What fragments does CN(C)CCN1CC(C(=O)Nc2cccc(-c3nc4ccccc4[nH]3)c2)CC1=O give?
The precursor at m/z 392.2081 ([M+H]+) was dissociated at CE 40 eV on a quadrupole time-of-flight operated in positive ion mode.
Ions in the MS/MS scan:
BIG PEAKS (above 30% of base peak): 222.1037 [C14H12N3+], 304.1096 [C18H14N3O2+], 347.1514 [C20H19N4O2+] | MID-SIZE PEAKS (5-30%): 110.0603 [C6H8NO+], 210.1031 [C13H12N3+], 236.0823 [C14H10N3O+], 262.0985 [C16H12N3O+], 264.1145 [C16H14N3O+], 290.0927 [C17H12N3O2+], 292.1092 [C17H14N3O2+] | SMALL PEAKS (below 5%): 126.0550 [C6H8NO2+], 276.1142 [C17H14N3O+], 290.1283 [C18H16N3O+], 318.1239 [C19H16N3O2+], 329.1408 [C20H17N4O+], 392.2092 [C22H26N5O2+]
Ion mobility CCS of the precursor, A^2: 196.4
